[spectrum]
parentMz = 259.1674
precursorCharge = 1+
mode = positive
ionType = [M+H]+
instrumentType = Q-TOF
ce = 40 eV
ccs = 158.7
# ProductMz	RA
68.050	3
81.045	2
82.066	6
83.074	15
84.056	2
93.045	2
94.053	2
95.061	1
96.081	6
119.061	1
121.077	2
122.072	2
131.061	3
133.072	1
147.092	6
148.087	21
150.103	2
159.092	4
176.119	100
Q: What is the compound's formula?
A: C13H18N6
Q: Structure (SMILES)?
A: Cc1nc(C2CCCCN2Cc2ncccn2)n[nH]1
